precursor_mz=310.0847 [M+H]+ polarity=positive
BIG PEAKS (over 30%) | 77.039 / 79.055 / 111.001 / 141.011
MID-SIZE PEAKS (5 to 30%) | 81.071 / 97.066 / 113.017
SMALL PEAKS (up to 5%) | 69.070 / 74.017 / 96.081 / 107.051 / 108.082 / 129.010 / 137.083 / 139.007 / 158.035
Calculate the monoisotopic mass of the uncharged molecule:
309.0768
Possible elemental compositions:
C10H19ClF3NO2S (-0.9 ppm), C15H16ClNO4 (+2.1 ppm), C10H17Cl2N5O2 (+4.8 ppm), C11H20NO5PS (-8.3 ppm); 56 CHNOPSFCl formulas within 10 ppm
MolecularFormula:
C15H16ClNO4
What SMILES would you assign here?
O=C(COc1ccc(Cl)cc1)NC1CC(C(=O)O)C2CC12
Instrument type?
Bruker timsTOF Pro 2
CE:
40 eV
CCS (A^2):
175.1
